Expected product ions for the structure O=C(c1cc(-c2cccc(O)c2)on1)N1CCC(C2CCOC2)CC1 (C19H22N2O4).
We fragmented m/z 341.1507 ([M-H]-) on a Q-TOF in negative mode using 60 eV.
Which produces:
30-100%: 92.027, 117.022, 131.038, 159.033. 5-30%: 65.999, 89.027, 142.030. 0-5%: 118.030.
Collision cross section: 197.1
